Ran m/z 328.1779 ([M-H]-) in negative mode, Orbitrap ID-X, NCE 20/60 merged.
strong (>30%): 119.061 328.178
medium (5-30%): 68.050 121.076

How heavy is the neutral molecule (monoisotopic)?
329.1852
Formulas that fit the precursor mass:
C17H23N5O2 (0.0 ppm), C9H25ClFN9O (-0.9 ppm), C17H31NOS2 (+1.4 ppm), C12H24ClN9 (+2.6 ppm), C16H27NO6 (+4.1 ppm); 13 CHNOPSFCl formulas within 5 ppm
What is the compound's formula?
C17H23N5O2
Groups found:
amide; imidazole; pyrazole
Proposed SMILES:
Cn1nc(C2CCCOC2)cc1NC(=O)c1cnc2n1CCCC2
Which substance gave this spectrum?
N-[1-methyl-3-(oxan-3-yl)-1H-pyrazol-5-yl]-5H,6H,7H,8H-imidazo[1,2-a]pyridine-3-carboxamide
